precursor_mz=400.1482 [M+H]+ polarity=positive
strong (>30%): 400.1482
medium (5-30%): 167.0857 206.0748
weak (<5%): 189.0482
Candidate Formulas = C10H22ClF4N7O3 (+0.1 ppm), C14H26ClN3O8 (+0.2 ppm), C24H21N3OS (+1.0 ppm), C11H26ClF3N5O3P (-1.2 ppm), C14H22N7O5P (-2.7 ppm); 65 CHNOPSFCl formulas within 5 ppm
Formula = C24H21N3OS
Precursor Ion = C24H22N3OS+
Fragments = 206.0748 C10H12N3S+; 189.0482 C10H9N2S+; 167.0857 C13H11+
Class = Benzenoids > Benzene and substituted derivatives > Diphenylmethanes
Smiles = O=C(NCCc1csc(-c2ccncc2)n1)C(c1ccccc1)c1ccccc1
Instrument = Orbitrap ID-X
Collision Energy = NCE 20
